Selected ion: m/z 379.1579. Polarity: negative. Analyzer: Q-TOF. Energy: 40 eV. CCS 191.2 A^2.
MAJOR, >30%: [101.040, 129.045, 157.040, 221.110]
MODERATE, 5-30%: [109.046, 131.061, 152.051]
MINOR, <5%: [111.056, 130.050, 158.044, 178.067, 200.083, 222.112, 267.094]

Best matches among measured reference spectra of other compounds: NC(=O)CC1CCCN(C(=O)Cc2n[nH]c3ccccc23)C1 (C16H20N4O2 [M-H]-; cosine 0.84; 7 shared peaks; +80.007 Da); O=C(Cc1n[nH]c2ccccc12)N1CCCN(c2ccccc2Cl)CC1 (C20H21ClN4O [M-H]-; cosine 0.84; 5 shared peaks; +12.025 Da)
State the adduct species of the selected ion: [M-H]-
Candidate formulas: C21H21FN4O2 (+0.8 ppm), C10H23F3N6O6 (+5.4 ppm), C15H25F5O5 (+7.8 ppm); 96 CHNOPSFCl formulas within 10 ppm
Identify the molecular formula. C21H21FN4O2
Product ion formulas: 221.110 C12H14FN2O-; 157.040 C9H5N2O-; 129.045 C8H5N2-
Compound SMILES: Cc1ccc(C(=O)N2CCN(C(=O)Cc3n[nH]c4ccccc34)CC2)cc1F
